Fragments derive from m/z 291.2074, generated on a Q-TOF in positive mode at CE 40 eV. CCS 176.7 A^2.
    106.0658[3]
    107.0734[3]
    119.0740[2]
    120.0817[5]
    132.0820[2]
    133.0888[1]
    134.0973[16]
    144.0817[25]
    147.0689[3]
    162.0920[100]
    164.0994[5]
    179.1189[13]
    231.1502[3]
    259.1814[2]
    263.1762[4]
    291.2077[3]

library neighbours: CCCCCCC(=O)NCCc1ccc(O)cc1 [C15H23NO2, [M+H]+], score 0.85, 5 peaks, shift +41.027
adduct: [M+H]+
candidate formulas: C14H27FN2O3 (-1.5 ppm), C17H26N2O2 (+2.4 ppm), C15H31O3P (-3.3 ppm), C10H23FN8O (+7.7 ppm), C14H30N2O2S (-9.2 ppm); 8 CHNOPSFCl formulas within 10 ppm
formula: C17H26N2O2
groups: amide, methoxy, pyridine
smiles: COC1(C(C)NC(=O)c2ccc(C)nc2C(C)C)CCC1
